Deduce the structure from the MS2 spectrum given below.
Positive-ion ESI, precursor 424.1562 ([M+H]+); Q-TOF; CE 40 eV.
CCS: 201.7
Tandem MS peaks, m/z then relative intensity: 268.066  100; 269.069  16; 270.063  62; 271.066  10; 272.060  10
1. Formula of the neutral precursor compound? C21H27Cl2N3O2
2. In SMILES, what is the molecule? c1(Cl)ccc(Cl)cc1C=C1CCN(C(C)C(=O)N2CCN(C(C)=O)CC2)CC1
